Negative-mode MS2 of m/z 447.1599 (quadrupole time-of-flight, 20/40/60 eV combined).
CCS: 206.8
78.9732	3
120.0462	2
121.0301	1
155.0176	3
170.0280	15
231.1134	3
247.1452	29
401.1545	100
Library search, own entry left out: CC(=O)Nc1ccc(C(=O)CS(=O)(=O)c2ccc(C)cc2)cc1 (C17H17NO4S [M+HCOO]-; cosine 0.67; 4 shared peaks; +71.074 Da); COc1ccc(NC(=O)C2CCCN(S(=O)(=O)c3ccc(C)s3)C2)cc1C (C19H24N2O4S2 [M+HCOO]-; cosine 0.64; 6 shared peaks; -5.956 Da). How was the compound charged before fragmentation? [M+HCOO]-. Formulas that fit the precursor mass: C12H25F6N4O2P (-0.6 ppm), C21H26N2O4S (+0.9 ppm), C16H26F4N2O3S (+4.2 ppm), C24H20F2N4 (-9.7 ppm); 132 CHNOPSFCl formulas within 10 ppm. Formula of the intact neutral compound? C21H26N2O4S. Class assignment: Piperidines. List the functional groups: amide; methoxy; sulfonamide; benzene ring; piperidine. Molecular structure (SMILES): COc1ccc(CNC(=O)C2CCN(S(=O)(=O)Cc3ccccc3)CC2)cc1.
